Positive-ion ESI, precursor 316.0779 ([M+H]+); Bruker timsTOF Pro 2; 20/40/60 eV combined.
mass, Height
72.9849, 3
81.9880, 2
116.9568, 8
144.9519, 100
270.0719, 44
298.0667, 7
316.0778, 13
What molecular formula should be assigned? C14H18ClNO3S. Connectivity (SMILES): CC(C)(C(=O)O)C1CCCN(C(=O)c2ccsc2Cl)C1.
